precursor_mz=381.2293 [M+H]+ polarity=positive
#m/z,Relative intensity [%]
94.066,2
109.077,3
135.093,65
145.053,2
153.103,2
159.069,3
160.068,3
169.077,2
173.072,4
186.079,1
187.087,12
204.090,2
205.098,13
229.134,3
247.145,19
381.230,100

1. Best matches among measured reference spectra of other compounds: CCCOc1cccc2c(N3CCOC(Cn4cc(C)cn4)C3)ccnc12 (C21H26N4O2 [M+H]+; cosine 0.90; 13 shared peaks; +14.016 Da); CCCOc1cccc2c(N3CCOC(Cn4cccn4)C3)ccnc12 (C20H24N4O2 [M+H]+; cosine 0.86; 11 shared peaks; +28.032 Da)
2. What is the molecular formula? C22H28N4O2
3. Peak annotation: 247.145 C14H19N2O2+, 229.134 C14H17N2O+, 187.087 C11H11N2O+, 173.072 C10H9N2O+, 135.093 C8H11N2+
4. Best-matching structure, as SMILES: CCCOc1cccc2c(N3CCOC(Cn4nc(C)cc4C)C3)ccnc12
5. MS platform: Bruker timsTOF Pro 2
6. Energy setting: 20/40/60 eV combined
7. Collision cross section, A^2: 195.8
